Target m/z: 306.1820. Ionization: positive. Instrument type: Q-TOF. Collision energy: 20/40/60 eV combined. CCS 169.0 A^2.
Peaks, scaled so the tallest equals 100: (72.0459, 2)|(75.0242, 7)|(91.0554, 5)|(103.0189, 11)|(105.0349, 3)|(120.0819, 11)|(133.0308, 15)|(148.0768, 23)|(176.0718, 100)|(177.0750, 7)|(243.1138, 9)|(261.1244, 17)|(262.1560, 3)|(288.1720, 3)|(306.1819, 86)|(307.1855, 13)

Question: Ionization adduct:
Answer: [M+H]+
Question: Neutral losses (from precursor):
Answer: C2H7N (dimethylamine or ethylamine) to 261.1244
Question: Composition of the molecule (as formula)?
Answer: C16H23N3O3
Question: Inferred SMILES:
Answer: CN(C)C(=O)c1cccc(C(=O)N2CC(O)C(N(C)C)C2)c1
